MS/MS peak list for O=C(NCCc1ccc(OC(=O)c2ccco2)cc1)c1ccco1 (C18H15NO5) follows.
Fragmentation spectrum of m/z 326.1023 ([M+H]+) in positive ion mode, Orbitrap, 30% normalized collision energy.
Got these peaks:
95.0127	100
128.0620	6
143.0855	9
153.0699	2
171.0806	4
187.0754	6
215.0705	52
258.0763	7
326.1025	11
